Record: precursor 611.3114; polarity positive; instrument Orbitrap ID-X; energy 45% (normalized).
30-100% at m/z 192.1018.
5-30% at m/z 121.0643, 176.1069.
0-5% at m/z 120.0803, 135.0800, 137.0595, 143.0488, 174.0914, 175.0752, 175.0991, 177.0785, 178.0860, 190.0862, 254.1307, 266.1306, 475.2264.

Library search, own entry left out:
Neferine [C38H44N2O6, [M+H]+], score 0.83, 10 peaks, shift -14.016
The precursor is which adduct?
[M+H]+
Mass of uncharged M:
610.3043
Candidate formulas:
C29H52ClFN2O4S2 (0.0 ppm), C37H42N2O6 (-0.3 ppm), C33H46F4N2S2 (+0.4 ppm), C29H53Cl2N2O5P (-4.6 ppm); 252 CHNOPSFCl formulas within 5 ppm
Candidate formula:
C37H42N2O6
Key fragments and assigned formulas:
266.1306 C18H18O2+, 192.1018 C11H14NO2+, 177.0785 C10H11NO2+, 176.1069 C11H14NO+, 175.0752 C11H11O2+, 135.0800 C9H11O+, 121.0643 C8H9O+
What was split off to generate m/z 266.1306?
C19H25N2O4
How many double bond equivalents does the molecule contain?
18
Name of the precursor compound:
Isoliensinine
Can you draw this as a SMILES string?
C1(Cc2ccc(O)c(Oc3cc4c(cc3OC)CCN(C)C4Cc3ccc(OC)cc3)c2)c2cc(O)c(OC)cc2CCN1C
Which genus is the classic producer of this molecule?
Nelumbo
